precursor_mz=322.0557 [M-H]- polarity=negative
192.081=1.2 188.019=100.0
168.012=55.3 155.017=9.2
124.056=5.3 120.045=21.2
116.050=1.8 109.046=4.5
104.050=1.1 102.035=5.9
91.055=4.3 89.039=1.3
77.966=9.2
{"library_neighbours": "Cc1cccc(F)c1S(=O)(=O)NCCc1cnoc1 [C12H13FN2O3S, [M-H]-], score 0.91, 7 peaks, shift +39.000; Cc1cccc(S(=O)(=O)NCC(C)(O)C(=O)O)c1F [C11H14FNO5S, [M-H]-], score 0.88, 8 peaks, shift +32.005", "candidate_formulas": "C9H13F4NO7 (+0.5 ppm), C15H14FNO4S (+0.7 ppm), C8H20ClFN3O3PS (-1.8 ppm); 71 CHNOPSFCl formulas within 10 ppm", "formula": "C15H14FNO4S", "precursor_ion": "C15H13FNO4S-", "fragments": "188.019 C7H7FNO2S-; 168.012 C7H6NO2S-; 155.017 C7H7O2S-; 120.045 C7H6NO-; 77.966 NO2S-", "name": "3-[(2-fluoro-6-methylbenzenesulfonamido)methyl]benzoic acid", "smiles": "Cc1cccc(F)c1S(=O)(=O)NCc1cccc(C(=O)O)c1", "instrument": "Bruker timsTOF Pro 2", "collision_energy": "40 eV", "ccs": "163.9"}
